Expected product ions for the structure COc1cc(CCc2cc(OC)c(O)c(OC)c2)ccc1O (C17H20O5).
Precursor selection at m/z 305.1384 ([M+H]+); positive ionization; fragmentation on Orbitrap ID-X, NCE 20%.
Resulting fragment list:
151.075 Th, 1.00 <C9H11O2+>
181.086 Th, 0.73 <C10H13O3+>
137.059 Th, 0.12 <C8H9O2+>
167.070 Th, 0.08 <C9H11O3+>
